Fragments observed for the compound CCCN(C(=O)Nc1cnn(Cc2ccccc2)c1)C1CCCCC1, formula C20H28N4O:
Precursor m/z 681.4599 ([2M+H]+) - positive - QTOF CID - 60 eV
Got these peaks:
91.055 = 1000 C7H7+
259.156 = 718 C14H19N4O+
200.083 = 623 C11H10N3O+
83.086 = 230 C6H11+
142.159 = 150 C9H20N+
174.101 = 140 C10H12N3+
168.139 = 75 C10H18NO+
201.079 = 30
181.106 = 25
96.055 = 25 C4H6N3+
Collision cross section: 276.3
